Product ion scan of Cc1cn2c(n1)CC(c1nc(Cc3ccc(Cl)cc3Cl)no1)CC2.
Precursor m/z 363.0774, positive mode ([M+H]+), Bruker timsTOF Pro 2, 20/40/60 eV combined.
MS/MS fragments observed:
Dominant [above 30% of base peak]: m/z 135.0920 / 158.9767 / 363.0781
Intermediate [5-30%]: m/z 120.0685 / 122.9998 / 133.0763 / 163.0866
Minor [below 5%]: m/z 95.0609 / 124.0071 / 165.0216
Collision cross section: 174.1
